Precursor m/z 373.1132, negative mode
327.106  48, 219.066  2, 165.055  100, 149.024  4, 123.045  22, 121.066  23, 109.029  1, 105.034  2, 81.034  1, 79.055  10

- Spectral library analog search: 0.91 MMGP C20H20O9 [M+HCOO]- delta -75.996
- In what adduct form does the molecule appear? [M+HCOO]-
- Which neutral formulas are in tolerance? C10H21ClN4O6 (+0.1 ppm), C12H12N10O2 (+1.6 ppm), C19H18ClFN2 (+2.3 ppm), C15H20O8 (-2.5 ppm), C12H20N6OS2 (+3.0 ppm); 31 CHNOPSFCl formulas within 5 ppm
- MolecularFormula: C15H20O8
- For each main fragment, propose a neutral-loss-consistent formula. 165.055 C9H9O3-, 149.024 C8H5O3-, 123.045 C7H7O2-, 121.066 C8H9O-, 79.055 C6H7-
- Likely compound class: Carbohydrates and carbohydrate conjugates
- Functional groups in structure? ketone, phenol, alcohol, glycoside, benzene ring
- In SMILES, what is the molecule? CC(=O)c1c(C)cc(OC2OC(CO)C(O)C(O)C2O)cc1O
- Instrument: Orbitrap ID-X
- Energy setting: stepped or merged NCE 15/20/60
